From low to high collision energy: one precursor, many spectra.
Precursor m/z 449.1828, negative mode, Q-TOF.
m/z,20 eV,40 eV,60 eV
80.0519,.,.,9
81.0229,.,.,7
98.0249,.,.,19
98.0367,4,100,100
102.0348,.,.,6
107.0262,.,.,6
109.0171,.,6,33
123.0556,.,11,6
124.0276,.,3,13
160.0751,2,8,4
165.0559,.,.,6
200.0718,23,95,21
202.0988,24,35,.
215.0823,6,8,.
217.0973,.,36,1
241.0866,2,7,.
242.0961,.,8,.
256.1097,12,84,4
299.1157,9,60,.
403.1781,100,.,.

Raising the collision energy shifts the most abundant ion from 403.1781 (C23H23N4O3-) to 98.0367 (C3H4N3O-).
adduct	[M+HCOO]-
fragments	403.1781 C23H23N4O3-, 299.1157 C15H15N4O3-, 256.1097 C14H14N3O2-, 202.0988 C11H12N3O-, 124.0276 C5H4N2O2-, 123.0556 C6H7N2O-, 98.0367 C3H4N3O-
formula	C23H24N4O3
smiles	O=C(Cc1noc(C2CC(=O)N(Cc3ccccc3)C2)n1)NCCc1ccccc1
